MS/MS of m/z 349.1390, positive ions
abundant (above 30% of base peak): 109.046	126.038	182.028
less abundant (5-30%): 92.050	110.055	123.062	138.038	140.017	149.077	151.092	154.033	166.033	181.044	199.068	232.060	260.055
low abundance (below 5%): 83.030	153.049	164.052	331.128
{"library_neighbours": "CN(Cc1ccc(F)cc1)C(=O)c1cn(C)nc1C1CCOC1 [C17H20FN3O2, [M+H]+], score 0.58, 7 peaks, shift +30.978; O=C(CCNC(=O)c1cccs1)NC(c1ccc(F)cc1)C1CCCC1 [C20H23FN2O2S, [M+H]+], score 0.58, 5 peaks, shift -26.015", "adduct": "[M+H]+", "candidate_formulas": "C17H26ClFO2S (-2.5 ppm), C18H21FN2O2S (+2.7 ppm), C15H20ClF3N4 (-3.3 ppm), C20H19F3O2 (-5.7 ppm), C15H23Cl2FN4 (+9.6 ppm); 84 CHNOPSFCl formulas within 10 ppm", "formula": "C18H21FN2O2S", "rdbe": "9", "smiles": "Cc1ccc(S(=O)CC(=O)NC(c2ccc(F)cc2)C(C)C)nc1", "name": "N-[1-(4-fluorophenyl)-2-methylpropyl]-2-[(5-methylpyridin-2-yl)sulfinyl]acetamide", "instrument": "Bruker timsTOF Pro 2", "collision_energy": "20/40/60 eV combined", "ccs": "185.6"}
